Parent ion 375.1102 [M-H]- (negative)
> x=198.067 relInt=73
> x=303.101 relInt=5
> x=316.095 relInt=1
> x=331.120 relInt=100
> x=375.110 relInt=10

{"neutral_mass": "376.1172", "candidate_formulas": "C12H18ClFN8O3 (+0.1 ppm), C20H16N4O4 (+0.9 ppm), C22H23Cl2F (+3.7 ppm), C12H27Cl2N4O3P (-6.1 ppm); 128 CHNOPSFCl formulas within 10 ppm", "formula": "C20H16N4O4", "fragments": "331.120 C19H15N4O2-", "groups": "carboxylic acid, methoxy, benzene ring, pyrimidine", "smiles": "COc1ccc(-c2nn3c(CCC(=O)O)nc4ccccc4c3nc2=O)cc1", "instrument": "Bruker timsTOF Pro 2", "collision_energy": "20 eV", "ccs": "199.7"}
